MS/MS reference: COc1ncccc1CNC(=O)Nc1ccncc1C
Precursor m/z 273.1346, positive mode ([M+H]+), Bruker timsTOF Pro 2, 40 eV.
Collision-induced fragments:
strong (>30%): 109.077 [C6H9N2+]
medium (5-30%): 92.050 [C6H6N+] 135.056 [C7H7N2O+]
weak (<5%): 93.048 108.069 [C6H8N2+]
